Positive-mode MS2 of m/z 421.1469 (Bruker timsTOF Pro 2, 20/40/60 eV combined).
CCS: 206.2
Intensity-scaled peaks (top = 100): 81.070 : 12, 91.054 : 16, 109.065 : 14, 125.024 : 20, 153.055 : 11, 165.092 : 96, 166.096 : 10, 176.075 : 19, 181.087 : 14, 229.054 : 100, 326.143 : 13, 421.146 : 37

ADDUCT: [M+H]+
PRECURSOR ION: C17H29N2O6S2+
FORMULA: C17H28N2O6S2
RDBE: 5
GROUPS: sulfonamide, benzene ring
NAME: 3,4-diethoxy-N-(2-methanesulfonamidocyclohexyl)benzene-1-sulfonamide
SMILES: CCOc1ccc(S(=O)(=O)NC2CCCCC2NS(C)(=O)=O)cc1OCC
